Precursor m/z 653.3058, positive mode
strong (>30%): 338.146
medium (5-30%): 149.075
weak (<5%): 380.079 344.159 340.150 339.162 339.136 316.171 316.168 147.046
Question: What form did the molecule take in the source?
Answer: [2M+Na]+
Question: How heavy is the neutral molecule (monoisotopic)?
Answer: 315.1583
Question: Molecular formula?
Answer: C17H21N3O3
Question: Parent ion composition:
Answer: C34H42N6NaO6+
Question: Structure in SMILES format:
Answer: CCN1CC(COC(=O)c2ccc3c(c2)nc(C)n3C)CC1=O
Question: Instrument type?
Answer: Bruker timsTOF Pro 2
Question: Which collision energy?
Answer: 60 eV
Question: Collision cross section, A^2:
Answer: 245.3
